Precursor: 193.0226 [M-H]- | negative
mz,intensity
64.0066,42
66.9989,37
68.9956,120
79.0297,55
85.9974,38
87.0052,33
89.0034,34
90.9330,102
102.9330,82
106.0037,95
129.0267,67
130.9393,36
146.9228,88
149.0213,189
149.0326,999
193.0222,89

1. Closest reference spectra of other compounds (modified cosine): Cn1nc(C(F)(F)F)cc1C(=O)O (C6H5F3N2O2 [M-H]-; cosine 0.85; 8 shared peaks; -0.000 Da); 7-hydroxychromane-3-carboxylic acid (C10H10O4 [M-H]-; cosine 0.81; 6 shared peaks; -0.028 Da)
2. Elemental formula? C6H5F3N2O2
3. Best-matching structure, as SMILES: Cn1ncc(C(=O)O)c1C(F)(F)F
4. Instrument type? Orbitrap ID-X
5. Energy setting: NCE 15/20/60 merged
